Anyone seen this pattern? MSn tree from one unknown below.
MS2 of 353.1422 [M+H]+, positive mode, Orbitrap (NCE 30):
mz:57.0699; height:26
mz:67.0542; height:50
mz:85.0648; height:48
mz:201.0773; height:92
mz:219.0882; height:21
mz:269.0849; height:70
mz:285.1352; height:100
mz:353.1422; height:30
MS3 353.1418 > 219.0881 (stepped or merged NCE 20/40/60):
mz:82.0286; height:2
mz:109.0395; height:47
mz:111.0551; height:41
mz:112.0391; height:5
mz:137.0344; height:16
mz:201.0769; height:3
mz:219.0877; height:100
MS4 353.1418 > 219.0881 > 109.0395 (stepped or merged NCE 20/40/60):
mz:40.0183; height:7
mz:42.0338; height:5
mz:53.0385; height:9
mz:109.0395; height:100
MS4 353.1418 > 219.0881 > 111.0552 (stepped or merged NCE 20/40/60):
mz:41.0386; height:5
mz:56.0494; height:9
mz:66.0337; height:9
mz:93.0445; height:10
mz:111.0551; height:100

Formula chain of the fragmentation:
C16H19F2N4O3+ -(C6H8F2O)-> C10H11N4O2+ -(C5H6N2O)-> C5H5N2O+
C16H19F2N4O3+ -(C6H8F2O)-> C10H11N4O2+ -(C5H4N2O)-> C5H7N2O+
Molecular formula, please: C16H18F2N4O3
Putative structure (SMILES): Cc1c(C(=O)Nc2ccc(OC(F)F)nc2)cnn1C1CCOCC1
